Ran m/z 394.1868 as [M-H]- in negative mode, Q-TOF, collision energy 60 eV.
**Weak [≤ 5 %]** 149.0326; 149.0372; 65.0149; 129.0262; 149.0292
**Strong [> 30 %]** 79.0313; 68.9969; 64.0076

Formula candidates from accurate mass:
C19H24F3N5O (+2.0 ppm), C18H35Cl2N3S (+3.0 ppm), C11H28F3N7O3S (+3.6 ppm), C16H31ClFN5OS (+4.8 ppm); 64 CHNOPSFCl formulas within 10 ppm
Neutral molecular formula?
C19H24F3N5O
Elemental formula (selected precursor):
C19H23F3N5O-
Predicted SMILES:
n1c(C(F)(F)F)cc(C(=O)NCC2CN(C)CCN2Cc2ccccc2)n1C
